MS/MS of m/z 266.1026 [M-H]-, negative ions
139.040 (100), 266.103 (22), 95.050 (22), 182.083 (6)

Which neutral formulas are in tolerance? C11H19F2NO2S (-2.2 ppm), C13H17NO5 (-3.0 ppm), C9H21N3O2S2 (+8.8 ppm); 15 CHNOPSFCl formulas within 10 ppm
From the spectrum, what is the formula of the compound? C13H17NO5
Please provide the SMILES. Cc1cc(C)c(C(=O)N2CCOC(CC(=O)O)C2)o1
Instrument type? Bruker timsTOF Pro 2
Energy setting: 20 eV
CCS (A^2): 173.3
